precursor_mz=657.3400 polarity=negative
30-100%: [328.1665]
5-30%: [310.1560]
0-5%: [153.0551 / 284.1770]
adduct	[2M-H]-
formula	C18H23N3O3
fragments	328.1665 C18H22N3O3-; 310.1560 C18H20N3O2-
name	(1r,4r)-4-{[2-(propan-2-yl)-2H-indazol-5-yl]carbamoyl}cyclohexane-1-carboxylic acid
smiles	CC(C)n1cc2cc(NC(=O)C3CCC(C(=O)O)CC3)ccc2n1
instrument	Bruker timsTOF Pro 2
collision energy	40 eV
ccs	271.8
